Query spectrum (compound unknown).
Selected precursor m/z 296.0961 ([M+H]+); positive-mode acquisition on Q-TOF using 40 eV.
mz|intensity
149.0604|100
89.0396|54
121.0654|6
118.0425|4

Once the [M+H]+ adduct is accounted for, M = 296.0961 - 1.0073 = 295.0888 Da.
Accurate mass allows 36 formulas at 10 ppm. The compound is C14H17NO4S (+3.4 ppm, 7 rings plus double bonds).
Key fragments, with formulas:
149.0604 C9H9O2+, loss of C5H9NO2S
121.0654 C8H9O+, loss of C6H9NO3S
118.0425 C8H6O+, loss of C6H12NO3S
89.0396 C7H5+, loss of C7H13NO4S
ID: C(=O)(NC1(C(=O)O)CCSC1)c1ccc(COC)cc1  FORMULA: C14H17NO4S
